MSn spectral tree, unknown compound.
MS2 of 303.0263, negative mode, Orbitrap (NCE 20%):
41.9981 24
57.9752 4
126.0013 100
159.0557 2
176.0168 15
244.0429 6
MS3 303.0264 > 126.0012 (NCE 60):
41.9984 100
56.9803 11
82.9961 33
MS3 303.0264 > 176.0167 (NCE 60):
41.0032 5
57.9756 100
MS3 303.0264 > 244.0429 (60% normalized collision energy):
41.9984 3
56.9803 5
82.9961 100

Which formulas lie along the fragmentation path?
C14H11N2O2S2- -(C9H7NOS)-> C5H4NOS-
C14H11N2O2S2- -(C5H5NOS)-> C9H6NOS-
C14H11N2O2S2- -(CHNS)-> C13H10NO2S-
Q: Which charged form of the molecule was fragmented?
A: [M-H]-
Q: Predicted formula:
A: C14H12N2O2S2
Q: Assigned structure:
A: CC(=O)c1cccc(NC(=S)NC(=O)c2cccs2)c1
